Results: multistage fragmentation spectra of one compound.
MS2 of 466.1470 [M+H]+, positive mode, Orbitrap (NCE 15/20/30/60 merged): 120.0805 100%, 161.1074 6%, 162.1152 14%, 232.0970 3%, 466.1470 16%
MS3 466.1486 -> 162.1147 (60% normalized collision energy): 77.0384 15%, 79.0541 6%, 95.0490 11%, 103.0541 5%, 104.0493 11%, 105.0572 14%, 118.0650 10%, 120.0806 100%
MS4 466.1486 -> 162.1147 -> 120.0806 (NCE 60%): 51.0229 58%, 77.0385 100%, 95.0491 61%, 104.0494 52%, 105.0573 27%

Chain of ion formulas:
C21H28N3O5S2+ -(C11H14NO5S2)-> C10H14N2+ -(C2H4N)-> C8H10N+
{"formula": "C21H27N3O5S2", "smiles": "COc1ccc(N2CCCCS2(=O)=O)cc1S(=O)(=O)N1CCN(c2ccccc2)CC1"}
